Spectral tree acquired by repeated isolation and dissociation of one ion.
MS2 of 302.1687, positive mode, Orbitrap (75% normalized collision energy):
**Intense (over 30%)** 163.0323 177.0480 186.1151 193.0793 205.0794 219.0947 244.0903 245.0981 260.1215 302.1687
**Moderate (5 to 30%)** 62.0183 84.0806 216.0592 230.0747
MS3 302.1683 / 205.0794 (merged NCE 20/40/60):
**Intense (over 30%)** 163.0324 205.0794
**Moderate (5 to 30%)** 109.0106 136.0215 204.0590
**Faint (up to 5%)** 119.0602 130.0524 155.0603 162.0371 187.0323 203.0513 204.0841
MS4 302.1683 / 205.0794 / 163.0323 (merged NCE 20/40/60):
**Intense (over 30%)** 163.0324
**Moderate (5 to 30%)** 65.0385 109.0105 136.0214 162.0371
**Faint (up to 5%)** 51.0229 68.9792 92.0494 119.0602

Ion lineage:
C17H24N3S+, minus C6H11N gives C11H13N2S+, minus C3H6 gives C8H7N2S+
Q: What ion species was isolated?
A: [M+H]+
Q: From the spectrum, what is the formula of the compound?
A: C17H23N3S
Q: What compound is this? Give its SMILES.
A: Cc1nc(N2CCCCC2)c2c3c(sc2n1)CC(C)CC3
